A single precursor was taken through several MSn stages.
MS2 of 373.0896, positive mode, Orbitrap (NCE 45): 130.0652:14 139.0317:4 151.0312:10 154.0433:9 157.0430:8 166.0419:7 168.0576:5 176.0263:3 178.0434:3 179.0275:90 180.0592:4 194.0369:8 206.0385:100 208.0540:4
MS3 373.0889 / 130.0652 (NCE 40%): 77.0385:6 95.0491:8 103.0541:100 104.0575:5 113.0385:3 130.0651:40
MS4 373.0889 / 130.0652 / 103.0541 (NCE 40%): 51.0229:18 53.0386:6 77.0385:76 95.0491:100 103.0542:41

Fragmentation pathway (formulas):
C18H18ClN4OS+, minus C9H10ClN3OS gives C9H8N+, minus CHN gives C8H7+
{"adduct": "[M+H]+", "formula": "C18H17ClN4OS", "smiles": "CCc1csc(-n2cc(C(=O)N3CCc4c(Cl)cccc4C3)cn2)n1"}
